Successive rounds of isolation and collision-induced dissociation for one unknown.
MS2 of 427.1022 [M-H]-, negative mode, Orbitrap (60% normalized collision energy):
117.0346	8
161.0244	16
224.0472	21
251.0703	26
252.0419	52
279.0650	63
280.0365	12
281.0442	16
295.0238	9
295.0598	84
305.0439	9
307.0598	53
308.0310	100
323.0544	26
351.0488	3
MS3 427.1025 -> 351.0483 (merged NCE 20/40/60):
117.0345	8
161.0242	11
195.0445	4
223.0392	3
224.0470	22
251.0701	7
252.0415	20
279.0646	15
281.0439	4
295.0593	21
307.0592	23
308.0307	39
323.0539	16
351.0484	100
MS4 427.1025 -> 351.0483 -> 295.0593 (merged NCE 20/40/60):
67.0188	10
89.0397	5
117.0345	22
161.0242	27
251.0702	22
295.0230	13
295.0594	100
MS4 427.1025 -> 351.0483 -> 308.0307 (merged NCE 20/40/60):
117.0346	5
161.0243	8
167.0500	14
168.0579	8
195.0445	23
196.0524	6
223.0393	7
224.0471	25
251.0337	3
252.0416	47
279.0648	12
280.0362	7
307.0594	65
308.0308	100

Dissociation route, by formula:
C22H19O9- -(C3H8O2)-> C19H11O7- -(C2O2)-> C17H11O5-
C22H19O9- -(C3H8O2)-> C19H11O7- -(C2H3O)-> C17H8O6-
Give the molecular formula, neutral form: C22H20O9
Top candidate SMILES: OC(C)(C)CC(O)c1ccc(O)c2c(=O)c3c(O)c4c(cc3oc12)OC1OC=CC41O
